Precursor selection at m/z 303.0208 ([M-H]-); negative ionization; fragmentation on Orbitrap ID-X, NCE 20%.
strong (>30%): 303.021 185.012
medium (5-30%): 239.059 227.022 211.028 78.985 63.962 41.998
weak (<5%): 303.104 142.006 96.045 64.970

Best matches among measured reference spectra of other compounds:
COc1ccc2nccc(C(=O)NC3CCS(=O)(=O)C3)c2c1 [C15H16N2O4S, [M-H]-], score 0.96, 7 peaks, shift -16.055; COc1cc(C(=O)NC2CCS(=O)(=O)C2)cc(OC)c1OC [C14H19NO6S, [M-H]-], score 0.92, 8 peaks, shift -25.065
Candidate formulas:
C10H15Cl2FO5 (+0.1 ppm), C9H15ClFO6P (+0.6 ppm), C11H13ClN2O4S (-1.2 ppm), C13H9F4O2P (+1.5 ppm); 42 CHNOPSFCl formulas within 5 ppm
Predicted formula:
C11H13ClN2O4S
Which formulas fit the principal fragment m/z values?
239.059 C11H12ClN2O2-; 211.028 C9H8ClN2O2-; 185.012 C7H6ClN2O2-; 78.985 CH3O2S-; 63.962 O2S-; 41.998 CNO-
Diagnostic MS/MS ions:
41.998 = cyanate
Notes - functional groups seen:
amide, sulfone, methoxy, pyridine, aryl chloride
What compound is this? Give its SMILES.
COc1ncc(C(=O)NC2CCS(=O)(=O)C2)cc1Cl
